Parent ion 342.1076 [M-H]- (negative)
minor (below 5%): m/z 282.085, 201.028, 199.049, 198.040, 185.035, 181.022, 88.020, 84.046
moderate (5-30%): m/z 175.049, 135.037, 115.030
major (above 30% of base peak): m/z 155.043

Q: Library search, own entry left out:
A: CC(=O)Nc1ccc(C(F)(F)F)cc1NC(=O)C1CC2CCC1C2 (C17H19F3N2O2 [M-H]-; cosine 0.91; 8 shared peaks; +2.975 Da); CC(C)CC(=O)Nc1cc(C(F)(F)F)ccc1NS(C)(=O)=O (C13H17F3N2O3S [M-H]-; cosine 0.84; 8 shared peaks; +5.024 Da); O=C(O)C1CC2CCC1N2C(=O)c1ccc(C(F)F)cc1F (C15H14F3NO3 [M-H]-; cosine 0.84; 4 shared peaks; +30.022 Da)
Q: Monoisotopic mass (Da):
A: 343.1144
Q: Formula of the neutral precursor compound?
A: C15H16F3N3O3
Q: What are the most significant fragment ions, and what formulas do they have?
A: 199.049 C9H6F3N2-; 175.049 C7H6F3N2-; 155.043 C7H5F2N2-
Q: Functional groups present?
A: amide; lactam; benzene ring; trifluoromethyl
Q: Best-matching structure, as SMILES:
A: CC(=O)Nc1ccc(C(F)(F)F)cc1NC(=O)CN1CCCC1=O
Q: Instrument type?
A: Bruker timsTOF Pro 2
Q: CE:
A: 60 eV
Q: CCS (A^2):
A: 176.5
